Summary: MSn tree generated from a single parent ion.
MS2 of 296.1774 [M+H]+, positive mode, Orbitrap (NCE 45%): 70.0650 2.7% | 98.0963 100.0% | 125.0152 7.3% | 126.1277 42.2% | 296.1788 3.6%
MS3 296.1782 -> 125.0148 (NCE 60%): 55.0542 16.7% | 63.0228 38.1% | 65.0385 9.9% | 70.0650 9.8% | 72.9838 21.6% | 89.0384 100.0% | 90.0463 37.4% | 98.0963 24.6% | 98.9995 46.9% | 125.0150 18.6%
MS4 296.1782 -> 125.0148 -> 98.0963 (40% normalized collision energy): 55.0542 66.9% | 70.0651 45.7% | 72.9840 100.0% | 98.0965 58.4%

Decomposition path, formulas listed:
C17H27ClNO+ -(C10H21NO)-> C7H6Cl+
What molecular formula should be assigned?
C17H26ClNO
Connectivity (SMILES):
C1CCN(CCCOCCCc2ccc(Cl)cc2)CC1
Name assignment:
Pitolisant
